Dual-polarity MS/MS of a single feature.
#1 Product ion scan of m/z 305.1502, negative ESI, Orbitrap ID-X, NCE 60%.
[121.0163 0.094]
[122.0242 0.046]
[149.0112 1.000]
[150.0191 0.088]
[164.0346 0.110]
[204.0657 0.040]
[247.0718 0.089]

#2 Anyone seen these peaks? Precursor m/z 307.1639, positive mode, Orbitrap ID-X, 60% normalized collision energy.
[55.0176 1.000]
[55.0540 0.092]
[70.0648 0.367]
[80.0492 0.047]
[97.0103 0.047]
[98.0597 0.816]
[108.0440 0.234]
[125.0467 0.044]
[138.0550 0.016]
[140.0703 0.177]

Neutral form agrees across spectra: 306.1575 from 305.1502 as [M-H]-, 306.1566 from 307.1639 as [M+H]+.
Best-fit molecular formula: C16H22N2O4. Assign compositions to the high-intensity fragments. from the [M+H]+ precursor, 140.0703 C7H10NO2+, 108.0440 C6H6NO+, 98.0597 C5H8NO+, 70.0648 C4H8N+, 55.0176 C3H3O+. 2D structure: C1CCC(=O)NC1C(=O)Nc1ccc(OC(C)C)c(OC)c1.
